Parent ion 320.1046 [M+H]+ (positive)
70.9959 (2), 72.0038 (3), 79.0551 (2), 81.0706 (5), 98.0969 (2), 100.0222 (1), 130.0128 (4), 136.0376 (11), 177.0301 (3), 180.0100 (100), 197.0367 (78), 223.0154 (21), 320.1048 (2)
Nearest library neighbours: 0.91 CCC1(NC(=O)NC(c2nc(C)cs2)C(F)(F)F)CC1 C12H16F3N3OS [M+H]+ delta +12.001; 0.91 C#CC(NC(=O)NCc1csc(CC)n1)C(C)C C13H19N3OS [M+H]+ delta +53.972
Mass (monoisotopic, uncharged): 319.0966
What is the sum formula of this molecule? C13H16F3N3OS
Note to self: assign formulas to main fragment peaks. 223.0154 C7H6F3N2OS+, 197.0367 C6H8F3N2S+, 180.0100 C6H5F3NS+, 81.0706 C6H9+
Canonical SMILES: C12CC(NC(=O)NC(c3nc(C)cs3)C(F)(F)F)CC1C2
Instrument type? Bruker timsTOF Pro 2
Energy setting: stepped 20/40/60 eV
CCS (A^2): 167.3
